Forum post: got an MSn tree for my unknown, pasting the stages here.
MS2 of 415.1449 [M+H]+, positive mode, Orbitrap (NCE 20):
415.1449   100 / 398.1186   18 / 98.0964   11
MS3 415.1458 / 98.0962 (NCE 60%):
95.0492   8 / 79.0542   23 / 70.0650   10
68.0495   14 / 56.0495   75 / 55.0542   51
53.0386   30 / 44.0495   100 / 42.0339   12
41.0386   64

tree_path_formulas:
C17H21F6N2O3+, minus C11H9F6NO3 gives C6H12N+
Assigned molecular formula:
C17H20F6N2O3
To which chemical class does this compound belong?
Benzene and substituted derivatives / Benzoic acids and derivatives
Putative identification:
flecainide
Structure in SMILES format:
C(F)(F)(F)COc1ccc(OCC(F)(F)F)cc1C(=O)NCC1CCCCN1
